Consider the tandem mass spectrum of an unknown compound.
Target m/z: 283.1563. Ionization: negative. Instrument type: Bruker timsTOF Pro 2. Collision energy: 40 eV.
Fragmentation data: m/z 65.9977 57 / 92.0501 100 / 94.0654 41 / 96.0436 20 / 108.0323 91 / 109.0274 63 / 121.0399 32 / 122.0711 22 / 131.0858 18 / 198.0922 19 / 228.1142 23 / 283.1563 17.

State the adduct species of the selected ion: [M-H]-
What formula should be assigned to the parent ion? C16H19N4O-
What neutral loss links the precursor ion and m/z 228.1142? C3H5N
Q: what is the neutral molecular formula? C16H20N4O
Double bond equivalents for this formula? 9
Can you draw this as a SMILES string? C(=O)(c1n[nH]nc1C)N(Cc1ccc(C)c(C)c1)C1CC1
